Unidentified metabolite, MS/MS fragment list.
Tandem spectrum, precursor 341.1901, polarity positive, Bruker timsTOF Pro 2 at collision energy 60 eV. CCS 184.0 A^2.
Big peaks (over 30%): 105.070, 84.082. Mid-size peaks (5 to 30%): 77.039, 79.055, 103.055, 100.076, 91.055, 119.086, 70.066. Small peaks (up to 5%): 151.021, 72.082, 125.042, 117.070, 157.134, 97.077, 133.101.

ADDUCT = [M+H]+
FRAGMENTS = 105.070 C8H9+, 84.082 C5H10N+, 77.039 C6H5+
DIAGNOSTIC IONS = 77.039 = phenyl
FORMULA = C17H28N2O3S
RDBE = 5
GROUPS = amide; tertiary amine; benzene ring
SMILES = CCN(CCS(=O)(=O)c1cc(C)ccc1C)CC(=O)NC(C)C
